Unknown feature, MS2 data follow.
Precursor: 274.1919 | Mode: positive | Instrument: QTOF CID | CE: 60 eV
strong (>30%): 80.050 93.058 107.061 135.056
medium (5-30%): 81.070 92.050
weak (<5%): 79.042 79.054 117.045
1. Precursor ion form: [M+H]+
2. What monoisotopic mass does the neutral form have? 273.1841
3. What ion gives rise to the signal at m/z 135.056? C7H7N2O+
4. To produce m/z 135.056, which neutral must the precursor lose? C9H17N
5. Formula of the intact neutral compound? C16H23N3O
6. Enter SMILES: O=C(NCc1ccncc1)NC1CC1C1CCCCC1
